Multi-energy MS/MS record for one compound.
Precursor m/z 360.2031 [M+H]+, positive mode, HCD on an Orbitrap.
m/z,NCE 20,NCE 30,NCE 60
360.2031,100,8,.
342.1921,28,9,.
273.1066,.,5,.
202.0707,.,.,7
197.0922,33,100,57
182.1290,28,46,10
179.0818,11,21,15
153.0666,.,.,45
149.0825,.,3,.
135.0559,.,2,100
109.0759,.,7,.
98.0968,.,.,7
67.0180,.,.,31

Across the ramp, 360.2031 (C18H26N5O3+) is the base peak at the low end and 135.0559 (C7H7N2O+) at the high end.
{"formula": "C18H25N5O3", "smiles": "Cc1noc(C2(C)CCN(C(=O)c3n[nH]c4c3CC(C)OC4C)CC2)n1"}
